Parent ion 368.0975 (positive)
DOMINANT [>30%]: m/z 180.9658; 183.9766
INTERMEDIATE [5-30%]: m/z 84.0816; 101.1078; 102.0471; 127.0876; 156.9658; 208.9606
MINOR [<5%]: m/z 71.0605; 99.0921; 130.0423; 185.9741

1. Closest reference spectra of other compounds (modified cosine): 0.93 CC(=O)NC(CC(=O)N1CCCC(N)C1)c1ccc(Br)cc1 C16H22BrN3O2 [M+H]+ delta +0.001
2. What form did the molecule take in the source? [M+H]+
3. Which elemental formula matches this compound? C16H22BrN3O2
4. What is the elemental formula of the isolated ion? C16H23BrN3O2+
5. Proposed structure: CC(=O)NC(CC(=O)N1CCNCC1C)c1ccc(Br)cc1
6. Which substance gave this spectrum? N-[1-(4-bromophenyl)-3-(2-methylpiperazin-1-yl)-3-oxopropyl]acetamide
7. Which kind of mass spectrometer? Bruker timsTOF Pro 2
8. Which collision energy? 60 eV
9. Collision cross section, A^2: 183.3
